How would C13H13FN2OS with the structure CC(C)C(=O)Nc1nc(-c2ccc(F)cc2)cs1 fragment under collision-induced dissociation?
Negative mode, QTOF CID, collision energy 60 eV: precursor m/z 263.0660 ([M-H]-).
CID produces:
TALL (> 30 %): m/z 111.056, 151.002, 191.008 [C9H4FN2S-]
MEDIUM (5–30 %): m/z 68.001, 70.983, 192.016 [C9H5FN2S-]
SHORT (≤ 5 %): m/z 159.035, 175.997 [C9H3FNS-]
CCS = 161.6
